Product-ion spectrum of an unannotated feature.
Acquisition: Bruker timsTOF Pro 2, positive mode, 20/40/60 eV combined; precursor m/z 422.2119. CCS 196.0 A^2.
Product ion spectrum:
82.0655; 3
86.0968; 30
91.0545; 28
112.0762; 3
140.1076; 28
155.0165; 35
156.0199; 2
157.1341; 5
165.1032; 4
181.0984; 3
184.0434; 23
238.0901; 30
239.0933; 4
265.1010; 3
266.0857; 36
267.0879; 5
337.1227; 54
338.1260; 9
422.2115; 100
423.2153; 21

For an [M+H]+ ion, the uncharged species has mass 422.2119 - 1.0073 = 421.2046 Da.
Exam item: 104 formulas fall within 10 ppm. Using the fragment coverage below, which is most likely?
C14H31N9O2S2 +1.0 ppm, 72%
C19H25F2N7O2 +2.0 ppm, 69%
C21H31N3O4S +2.6 ppm, 87%
C13H27N9O7 +3.0 ppm, 76%
C19H33F2N3OS2 +3.1 ppm, 61%
Top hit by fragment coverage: C21H31N3O4S [+2.6 ppm, RDBE 8]
MS2 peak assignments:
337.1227 C16H21N2O4S+, loss of piperidine (C5H11N)
266.0857 C13H16NO3S+, loss of C8H16N2O
238.0901 C12H16NO2S+, loss of C9H16N2O2
155.0165 C7H7O2S+, loss of C14H25N3O2
140.1076 C8H14NO+, loss of C13H18N2O3S
91.0545 C7H7+, loss of C14H25N3O4S
86.0968 C5H12N+, loss of C16H20N2O4S
Fragments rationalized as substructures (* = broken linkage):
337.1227 *C(=O)CCNC(=O)C1CCN(S(=O)(=O)c2ccc(C)cc2)CC1
266.0857 *C(=O)C1CCN(S(=O)(=O)c2ccc(C)cc2)CC1
238.0901 *C1CCN(S(=O)(=O)c2ccc(C)cc2)CC1
155.0165 *S(=O)(=O)c1ccc(C)cc1
Conclusion: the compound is Cc1ccc(S(=O)(=O)N2CCC(C(=O)NCCC(=O)N3CCCCC3)CC2)cc1, formula C21H31N3O4S.
